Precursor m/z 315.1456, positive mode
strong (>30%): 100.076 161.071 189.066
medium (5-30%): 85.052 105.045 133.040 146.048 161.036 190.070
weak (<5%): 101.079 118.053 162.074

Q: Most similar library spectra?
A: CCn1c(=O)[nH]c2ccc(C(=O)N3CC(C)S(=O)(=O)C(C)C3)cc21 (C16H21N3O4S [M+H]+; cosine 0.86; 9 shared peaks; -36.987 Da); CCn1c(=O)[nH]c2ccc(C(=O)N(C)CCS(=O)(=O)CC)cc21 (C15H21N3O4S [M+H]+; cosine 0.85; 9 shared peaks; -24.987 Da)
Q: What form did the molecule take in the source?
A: [M+H]+
Q: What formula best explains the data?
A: C16H18N4O3
Q: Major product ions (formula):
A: 189.066 C10H9N2O2+; 161.071 C9H9N2O+; 161.036 C8H5N2O2+; 146.048 C8H6N2O+; 133.040 C7H5N2O+; 118.053 C7H6N2+; 105.045 C6H5N2+; 100.076 C5H10NO+
Q: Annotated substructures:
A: amide, lactam, benzene ring, piperazine, imidazole
Q: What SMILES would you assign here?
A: CCn1c(=O)[nH]c2ccc(C(=O)N3CC(=O)N(C)C4CC43)cc21
Q: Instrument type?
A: Bruker timsTOF Pro 2
Q: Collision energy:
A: 20/40/60 eV combined
Q: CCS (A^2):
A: 174.1
